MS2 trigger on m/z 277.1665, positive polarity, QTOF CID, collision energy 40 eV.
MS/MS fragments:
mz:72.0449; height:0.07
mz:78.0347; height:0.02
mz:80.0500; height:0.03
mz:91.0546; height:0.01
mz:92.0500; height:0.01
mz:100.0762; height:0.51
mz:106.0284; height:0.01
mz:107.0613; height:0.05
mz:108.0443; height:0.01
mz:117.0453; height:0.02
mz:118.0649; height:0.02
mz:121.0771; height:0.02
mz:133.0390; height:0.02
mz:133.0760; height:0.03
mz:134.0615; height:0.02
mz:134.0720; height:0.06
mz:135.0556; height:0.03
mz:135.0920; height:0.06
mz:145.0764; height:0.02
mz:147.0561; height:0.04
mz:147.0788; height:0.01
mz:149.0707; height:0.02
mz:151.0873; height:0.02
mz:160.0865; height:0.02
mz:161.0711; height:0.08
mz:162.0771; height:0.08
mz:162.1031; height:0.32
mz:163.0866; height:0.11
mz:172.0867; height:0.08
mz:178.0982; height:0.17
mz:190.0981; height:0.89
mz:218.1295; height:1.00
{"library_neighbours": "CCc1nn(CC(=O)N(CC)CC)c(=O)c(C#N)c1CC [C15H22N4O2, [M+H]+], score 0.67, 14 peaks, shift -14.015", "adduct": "[M+H]+", "formula": "C14H20N4O2", "rdbe": "7", "smiles": "CCc1nn(CCCNC(C)=O)c(=O)c(C#N)c1CC"}
